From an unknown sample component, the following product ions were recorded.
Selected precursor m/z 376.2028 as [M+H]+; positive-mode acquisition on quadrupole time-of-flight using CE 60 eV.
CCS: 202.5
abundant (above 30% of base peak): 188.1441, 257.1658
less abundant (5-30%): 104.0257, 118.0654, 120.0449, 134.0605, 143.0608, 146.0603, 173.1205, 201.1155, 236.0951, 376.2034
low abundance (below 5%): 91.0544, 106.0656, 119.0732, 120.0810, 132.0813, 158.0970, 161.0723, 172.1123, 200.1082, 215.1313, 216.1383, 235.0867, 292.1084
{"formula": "C23H25N3O2", "smiles": "C1CCN(C(=O)c2ccc(-n3c(C)nc4ccccc4c3=O)cc2)CC1(C)C", "name": "3-[4-(3,3-dimethylpiperidine-1-carbonyl)phenyl]-2-methyl-3,4-dihydroquinazolin-4-one"}
